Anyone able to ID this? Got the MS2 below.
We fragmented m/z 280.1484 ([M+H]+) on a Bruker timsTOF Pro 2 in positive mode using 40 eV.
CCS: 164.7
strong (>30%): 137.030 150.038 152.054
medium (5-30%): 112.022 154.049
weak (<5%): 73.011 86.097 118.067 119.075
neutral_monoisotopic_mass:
279.1405
Give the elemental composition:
C14H21N3OS
Connectivity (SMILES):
C(NC(=O)N(C)C1CCC1)(c1ncc(C)s1)C1CC1
Which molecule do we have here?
3-cyclobutyl-1-[cyclopropyl(5-methyl-1,3-thiazol-2-yl)methyl]-3-methylurea
